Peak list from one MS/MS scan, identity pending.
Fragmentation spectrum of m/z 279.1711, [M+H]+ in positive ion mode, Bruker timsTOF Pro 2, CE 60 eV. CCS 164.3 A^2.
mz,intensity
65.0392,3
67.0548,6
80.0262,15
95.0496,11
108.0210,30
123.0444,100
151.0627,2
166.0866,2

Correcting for [M+H]+, the parent compound comes out at 279.1711 - 1.0073 = 278.1638 Da.
The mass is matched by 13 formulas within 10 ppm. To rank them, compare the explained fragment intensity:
C15H22N2O3 +2.8 ppm, 100%
C10H23ClN6O +5.9 ppm, 91%
C8H22N8OS +0.3 ppm, 81%
Consensus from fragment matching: C15H22N2O3 (+2.8 ppm error, RDBE 6).
Can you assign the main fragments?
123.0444 C7H7O2+, loss of C8H16N2O
108.0210 C6H4O2+, loss of C9H19N2O
95.0496 C6H7O+, loss of C9H16N2O2
80.0262 C5H4O+, loss of C10H19N2O2
67.0548 C5H7+, loss of C10H16N2O3
Annotation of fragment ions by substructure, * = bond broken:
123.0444 *C(=O)c1ccoc1CC
108.0210 *Cc1occc1C(*)=O
95.0496 *c1ccoc1CC
80.0262 *Cc1occc1*
So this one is 4-(2-ethylfuran-3-carbonyl)-3-(2-methylpropyl)piperazin-2-one, C15H22N2O3, with SMILES CCc1occc1C(=O)N1CCNC(=O)C1CC(C)C.
